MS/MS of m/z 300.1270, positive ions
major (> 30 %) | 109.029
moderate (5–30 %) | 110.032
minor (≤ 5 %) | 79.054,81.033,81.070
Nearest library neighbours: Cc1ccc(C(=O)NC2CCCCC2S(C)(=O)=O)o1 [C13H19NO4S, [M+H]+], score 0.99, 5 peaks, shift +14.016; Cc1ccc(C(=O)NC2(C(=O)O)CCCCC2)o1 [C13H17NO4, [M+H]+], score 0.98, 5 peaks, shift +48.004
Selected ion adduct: [M+H]+
Monoisotopic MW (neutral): 299.1191
Candidate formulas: C14H19ClFN3O (-1.2 ppm), C14H21NO4S (+2.0 ppm), C15H22FNS2 (+6.5 ppm), C10H14F5N5 (+9.3 ppm), C14H18FNO5 (+9.4 ppm); 28 CHNOPSFCl formulas within 10 ppm
What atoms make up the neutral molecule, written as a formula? C14H21NO4S
Identify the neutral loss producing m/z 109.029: C8H17NO2S
Structure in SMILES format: Cc1ccc(C(=O)N(C)C2CCCCC2S(C)(=O)=O)o1
Instrument: Bruker timsTOF Pro 2
Energy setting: 60 eV
Collision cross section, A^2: 162.8
